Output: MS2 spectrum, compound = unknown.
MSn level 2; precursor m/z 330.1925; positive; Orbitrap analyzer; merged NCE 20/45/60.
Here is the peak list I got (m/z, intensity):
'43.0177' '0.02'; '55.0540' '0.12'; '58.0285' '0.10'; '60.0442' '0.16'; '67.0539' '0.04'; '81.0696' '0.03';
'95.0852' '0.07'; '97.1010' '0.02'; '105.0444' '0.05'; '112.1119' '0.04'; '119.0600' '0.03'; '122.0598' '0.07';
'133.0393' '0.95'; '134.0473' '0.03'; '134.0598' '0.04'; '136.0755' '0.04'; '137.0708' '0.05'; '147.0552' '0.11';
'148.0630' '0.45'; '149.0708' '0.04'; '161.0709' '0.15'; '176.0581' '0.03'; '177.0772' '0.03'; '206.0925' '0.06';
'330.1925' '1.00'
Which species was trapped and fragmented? [M+H]+. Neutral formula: C17H23N5O2. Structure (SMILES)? COc1ccc(-c2cn(CC(=O)NC3CCCCCC3)nn2)cn1.
